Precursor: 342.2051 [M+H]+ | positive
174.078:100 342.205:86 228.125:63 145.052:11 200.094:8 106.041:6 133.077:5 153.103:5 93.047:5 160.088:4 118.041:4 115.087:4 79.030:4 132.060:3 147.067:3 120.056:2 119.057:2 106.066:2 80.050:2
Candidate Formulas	C13H31N3O5S (-1.8 ppm), C14H32NO6P (+3.2 ppm), C12H29FN5O3P (-4.0 ppm), C17H23N7O (+4.1 ppm), C14H29F2N3O2S (+8.7 ppm); 29 CHNOPSFCl formulas within 10 ppm
Formula	C17H23N7O
Precursor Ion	C17H24N7O+
Fragments	228.125 C12H14N5+, 200.094 C10H10N5+, 174.078 C8H8N5+, 145.052 C7H5N4+, 106.041 C5H4N3+
Rdbe	10
Smiles	C1CN(c2cncc(-n3cccn3)n2)CCC1N1CCN(CC)C1=O
Instrument	Bruker timsTOF Pro 2
Collision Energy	20/40/60 eV combined
